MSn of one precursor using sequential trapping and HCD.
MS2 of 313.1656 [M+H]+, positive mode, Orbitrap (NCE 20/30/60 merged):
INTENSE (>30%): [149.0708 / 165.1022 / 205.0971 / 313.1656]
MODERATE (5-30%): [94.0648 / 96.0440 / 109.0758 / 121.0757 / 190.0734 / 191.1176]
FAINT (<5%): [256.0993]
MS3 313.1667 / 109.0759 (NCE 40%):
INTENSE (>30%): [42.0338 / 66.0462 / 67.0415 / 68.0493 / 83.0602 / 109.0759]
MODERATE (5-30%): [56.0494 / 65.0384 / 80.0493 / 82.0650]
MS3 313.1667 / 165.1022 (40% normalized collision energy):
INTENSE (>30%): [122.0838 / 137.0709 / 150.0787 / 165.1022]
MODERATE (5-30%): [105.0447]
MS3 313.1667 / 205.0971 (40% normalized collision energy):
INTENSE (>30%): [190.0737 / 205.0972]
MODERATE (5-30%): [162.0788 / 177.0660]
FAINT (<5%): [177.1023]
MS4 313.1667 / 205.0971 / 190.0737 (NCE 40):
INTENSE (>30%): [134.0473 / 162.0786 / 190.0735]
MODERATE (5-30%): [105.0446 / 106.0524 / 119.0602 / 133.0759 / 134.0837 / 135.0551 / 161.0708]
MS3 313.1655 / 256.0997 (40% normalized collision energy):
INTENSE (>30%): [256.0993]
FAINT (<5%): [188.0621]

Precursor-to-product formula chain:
C17H21N4O2+, minus C11H12N2O2 gives C6H9N2+
C17H21N4O2+, minus C8H8N2O gives C9H13N2O+
C17H21N4O2+, minus C6H8N2 gives C11H13N2O2+, minus CH3 gives C10H10N2O2+
Formula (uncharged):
C17H20N4O2
Structure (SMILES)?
COc1cnc2c(c1)CCCN2C(=O)C1CC1c1ccnn1C
